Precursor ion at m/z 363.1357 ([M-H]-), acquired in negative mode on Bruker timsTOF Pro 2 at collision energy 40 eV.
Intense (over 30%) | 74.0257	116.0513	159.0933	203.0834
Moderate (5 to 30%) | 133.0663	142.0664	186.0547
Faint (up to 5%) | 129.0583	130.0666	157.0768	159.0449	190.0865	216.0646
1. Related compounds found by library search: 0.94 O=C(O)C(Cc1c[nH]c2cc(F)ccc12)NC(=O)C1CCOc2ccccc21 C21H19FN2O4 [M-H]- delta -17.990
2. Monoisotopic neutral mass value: 364.1423
3. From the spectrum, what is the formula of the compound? C21H20N2O4
4. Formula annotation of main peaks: 203.0834 C11H11N2O2-; 159.0933 C10H11N2-; 142.0664 C10H8N-; 116.0513 C8H6N-; 74.0257 C2H4NO2-
5. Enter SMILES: O=C(O)C(Cc1c[nH]c2ccccc12)NC(=O)C1CCOc2ccccc21
